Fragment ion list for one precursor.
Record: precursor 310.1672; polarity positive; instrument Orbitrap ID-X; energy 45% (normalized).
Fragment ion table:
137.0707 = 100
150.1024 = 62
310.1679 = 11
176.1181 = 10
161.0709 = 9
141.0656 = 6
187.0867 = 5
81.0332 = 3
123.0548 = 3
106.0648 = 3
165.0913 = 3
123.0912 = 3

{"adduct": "[M+H]+", "neutral_mass": "309.1590", "precursor_ion": "C17H20N5O+", "formula": "C17H19N5O", "rdbe": "11", "groups": "amide; benzene ring; imidazole; pyrazole", "smiles": "Cc1nn(C)c(C)c1C(=O)N1CC(n2cnc3ccccc32)C1"}
